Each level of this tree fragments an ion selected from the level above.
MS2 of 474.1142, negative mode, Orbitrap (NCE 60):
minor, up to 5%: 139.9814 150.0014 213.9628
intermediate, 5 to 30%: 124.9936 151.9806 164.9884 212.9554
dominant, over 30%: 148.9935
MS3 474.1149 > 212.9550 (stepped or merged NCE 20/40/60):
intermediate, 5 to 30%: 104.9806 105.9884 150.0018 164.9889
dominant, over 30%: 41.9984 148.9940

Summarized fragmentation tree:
C22H24N3O5S2- -(C15H21N2O2)-> C7H3NO3S2-
Name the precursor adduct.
[M-H]-
Top-ranked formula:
C22H25N3O5S2
Compound:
N-[(4-ETHOXYPHENYL)METHYL]-1-[(2-OXO-2,3-DIHYDRO-1,3-BENZOTHIAZOL-6-YL)SULFONYL]PIPERIDINE-4-CARBOXAMIDE
Annotated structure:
CCOc1ccc(CNC(=O)C2CCN(S(=O)(=O)c3ccc4[nH]c(=O)sc4c3)CC2)cc1
